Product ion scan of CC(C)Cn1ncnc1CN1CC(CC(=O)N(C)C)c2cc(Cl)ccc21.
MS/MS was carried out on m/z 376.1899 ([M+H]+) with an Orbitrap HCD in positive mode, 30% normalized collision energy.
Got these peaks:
{"data": [[166.0418,0.08,"C9H9ClN+"],[208.0524,0.10,"C11H11ClNO+"],[251.0946,1.00,"C13H16ClN2O+"]]}
